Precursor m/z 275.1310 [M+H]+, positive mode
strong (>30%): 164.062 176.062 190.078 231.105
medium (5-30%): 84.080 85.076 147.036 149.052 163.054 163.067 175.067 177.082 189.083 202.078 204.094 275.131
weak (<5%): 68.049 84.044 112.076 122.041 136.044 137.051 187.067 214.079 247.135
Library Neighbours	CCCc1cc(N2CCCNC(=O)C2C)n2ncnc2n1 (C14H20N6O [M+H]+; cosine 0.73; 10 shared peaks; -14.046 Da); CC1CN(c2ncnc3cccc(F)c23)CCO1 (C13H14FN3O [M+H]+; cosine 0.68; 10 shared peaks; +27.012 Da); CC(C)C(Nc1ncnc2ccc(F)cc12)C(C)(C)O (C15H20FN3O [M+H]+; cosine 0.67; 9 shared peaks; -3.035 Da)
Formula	C14H15FN4O
Groups	lactam, benzene ring, pyrimidine, aryl fluoride
Smiles	CC1C(=O)NCCCN1c1ncnc2ccc(F)cc12
Instrument	Bruker timsTOF Pro 2
Collision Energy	40 eV
Ccs	159.7
